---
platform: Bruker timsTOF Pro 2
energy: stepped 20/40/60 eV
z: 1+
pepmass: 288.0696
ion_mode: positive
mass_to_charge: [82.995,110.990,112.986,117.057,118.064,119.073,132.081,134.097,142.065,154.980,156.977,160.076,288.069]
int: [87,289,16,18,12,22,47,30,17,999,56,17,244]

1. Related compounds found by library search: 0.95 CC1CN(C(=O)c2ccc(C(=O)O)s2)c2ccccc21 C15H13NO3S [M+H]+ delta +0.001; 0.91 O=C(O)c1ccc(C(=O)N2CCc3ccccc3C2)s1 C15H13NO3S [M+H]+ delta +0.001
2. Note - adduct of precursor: [M+H]+
3. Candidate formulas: C15H13NO3S (+2.5 ppm), C9H14N5O2PS (+6.1 ppm), C7H12ClF2N5O3 (+9.2 ppm); 34 CHNOPSFCl formulas within 10 ppm
4. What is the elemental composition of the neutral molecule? C15H13NO3S
5. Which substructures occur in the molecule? carboxylic acid, amide, benzene ring, thiophene
6. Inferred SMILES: OC(=O)c1ccc(C(=O)N2CCc3cccc(C)c32)s1
